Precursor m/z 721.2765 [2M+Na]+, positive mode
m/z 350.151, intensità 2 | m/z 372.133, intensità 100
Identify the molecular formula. C17H20FN3O4. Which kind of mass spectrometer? Bruker timsTOF Pro 2. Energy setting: 40 eV. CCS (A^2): 254.2.
